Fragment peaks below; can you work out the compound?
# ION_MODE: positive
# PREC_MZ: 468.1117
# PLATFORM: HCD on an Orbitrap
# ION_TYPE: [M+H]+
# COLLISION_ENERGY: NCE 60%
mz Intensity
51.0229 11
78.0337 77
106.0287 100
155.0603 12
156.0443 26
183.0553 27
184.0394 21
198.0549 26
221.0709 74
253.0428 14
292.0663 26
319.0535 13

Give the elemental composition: C25H17N5O3S. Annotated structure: O=C(NN=Cc1ccc(Sc2nc3ccccc3c(=O)n2-c2ccccc2)o1)c1ccncc1.
